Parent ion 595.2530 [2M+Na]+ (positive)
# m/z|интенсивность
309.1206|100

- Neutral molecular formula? C16H18N2O3
- Instrument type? Bruker timsTOF Pro 2
- CE: 60 eV
- CCS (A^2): 236.8
